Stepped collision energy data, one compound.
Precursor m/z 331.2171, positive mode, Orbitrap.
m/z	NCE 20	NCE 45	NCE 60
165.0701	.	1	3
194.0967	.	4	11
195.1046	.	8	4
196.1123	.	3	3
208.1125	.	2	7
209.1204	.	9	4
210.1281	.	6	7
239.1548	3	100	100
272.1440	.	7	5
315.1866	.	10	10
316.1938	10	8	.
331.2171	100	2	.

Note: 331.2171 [C23H27N2+] is the top peak at low CE, replaced by 239.1548 [C16H19N2+] once the energy is high.
adduct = [M+H]+
fragments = 239.1548 C16H19N2+, 194.0967 C14H12N+
formula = C23H26N2
smiles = CN(C)c1ccc(C(c2ccccc2)c2ccc(N(C)C)cc2)cc1
name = Leucomalachite green
